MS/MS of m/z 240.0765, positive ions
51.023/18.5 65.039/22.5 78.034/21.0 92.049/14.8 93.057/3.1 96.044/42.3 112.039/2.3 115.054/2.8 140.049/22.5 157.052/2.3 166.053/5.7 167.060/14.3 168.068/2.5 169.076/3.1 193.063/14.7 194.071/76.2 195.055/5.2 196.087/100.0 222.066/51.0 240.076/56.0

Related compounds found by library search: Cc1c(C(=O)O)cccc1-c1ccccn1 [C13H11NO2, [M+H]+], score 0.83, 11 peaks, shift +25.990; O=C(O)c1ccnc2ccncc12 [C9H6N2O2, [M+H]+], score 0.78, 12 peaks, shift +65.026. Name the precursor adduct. [M+H]+. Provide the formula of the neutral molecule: C13H9N3O2. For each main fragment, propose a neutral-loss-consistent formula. 222.066 C13H8N3O+, 196.087 C12H10N3+, 194.071 C12H8N3+. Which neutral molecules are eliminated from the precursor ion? H2O (water) to 222.066; CO2 (carbon dioxide) to 196.087; CH2O2 (formic acid (or H2O + CO)) to 194.071. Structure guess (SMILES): O=C(O)c1cccnc1-n1cnc2ccccc21. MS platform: Orbitrap ID-X, MSn scans merged into one pseudo-MS2. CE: stepped or merged NCE 20/40/45/60.
